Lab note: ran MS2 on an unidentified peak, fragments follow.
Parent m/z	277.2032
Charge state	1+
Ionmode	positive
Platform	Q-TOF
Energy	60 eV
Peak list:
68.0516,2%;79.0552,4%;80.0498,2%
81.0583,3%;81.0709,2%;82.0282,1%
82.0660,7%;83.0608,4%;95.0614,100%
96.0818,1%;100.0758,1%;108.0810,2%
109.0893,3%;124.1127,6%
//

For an [M+H]+ ion, the uncharged species has mass 277.2032 - 1.0073 = 276.1959 Da.
Elemental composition C15H24N4O (+3.3 ppm, RDBE 6), picked from 8 formulas within 10 ppm.
With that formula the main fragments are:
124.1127 C8H14N+, loss of C7H11N3O
95.0614 C5H7N2+, loss of C10H18N2O
83.0608 C4H7N2+, loss of C11H18N2O
82.0660 C5H8N+, loss of C10H17N3O
79.0552 C6H7+, loss of C9H18N4O
Bond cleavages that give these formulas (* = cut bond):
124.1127 *C1CCCNC1C1CC1
95.0614 *Cc1nccn1C
83.0608 *c1nccn1C
Our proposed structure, C(=O)(C1CCCNC1C1CC1)N(C)Cc1nccn1C, matches the formula C15H24N4O.
